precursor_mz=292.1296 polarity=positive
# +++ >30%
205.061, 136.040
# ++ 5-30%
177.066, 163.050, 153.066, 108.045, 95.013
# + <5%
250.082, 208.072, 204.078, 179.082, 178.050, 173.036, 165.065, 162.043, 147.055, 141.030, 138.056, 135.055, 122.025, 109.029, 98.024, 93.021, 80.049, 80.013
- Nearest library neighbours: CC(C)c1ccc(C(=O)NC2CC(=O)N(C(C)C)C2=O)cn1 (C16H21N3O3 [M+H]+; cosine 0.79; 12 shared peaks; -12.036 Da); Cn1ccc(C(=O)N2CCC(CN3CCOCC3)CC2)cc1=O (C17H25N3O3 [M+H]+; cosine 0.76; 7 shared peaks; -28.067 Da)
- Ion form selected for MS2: [M+H]+
- What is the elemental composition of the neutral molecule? C14H17N3O4
- What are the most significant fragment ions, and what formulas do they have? 205.061 C10H9N2O3+; 153.066 C7H9N2O2+; 136.040 C7H6NO2+; 108.045 C6H6NO+; 95.013 C5H3O2+
- Calculate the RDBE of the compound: 8
- Identify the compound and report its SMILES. COc1ccc(C(=O)NC2CC(=O)N(C(C)C)C2=O)cn1
- Which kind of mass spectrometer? Bruker timsTOF Pro 2
- CE: 40 eV
- Collision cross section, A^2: 176.6
